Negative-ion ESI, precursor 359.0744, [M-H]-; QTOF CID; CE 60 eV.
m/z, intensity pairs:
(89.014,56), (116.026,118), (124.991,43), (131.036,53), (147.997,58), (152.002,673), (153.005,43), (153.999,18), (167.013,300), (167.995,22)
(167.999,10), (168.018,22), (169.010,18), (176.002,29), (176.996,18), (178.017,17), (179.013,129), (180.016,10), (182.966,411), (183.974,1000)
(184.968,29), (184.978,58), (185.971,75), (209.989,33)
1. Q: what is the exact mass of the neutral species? 360.0812
2. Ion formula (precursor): C17H16ClN4OS-
3. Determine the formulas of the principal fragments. 209.989 C8H5ClN3S-; 183.974 C6H3ClN3S-; 152.002 C6H3ClN3-; 147.997 C6H2N3S-; 116.026 C6H2N3-
4. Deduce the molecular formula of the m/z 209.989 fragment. C8H5ClN3S-
5. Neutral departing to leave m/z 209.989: C9H11NO
6. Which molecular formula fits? C17H17ClN4OS
7. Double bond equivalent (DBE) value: 11
8. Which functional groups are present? amide; thioether; benzene ring; pyridine; imidazole; aryl chloride
9. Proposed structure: CC(Sc1nc2cc(Cl)cnc2[nH]1)C(=O)NCCc1ccccc1
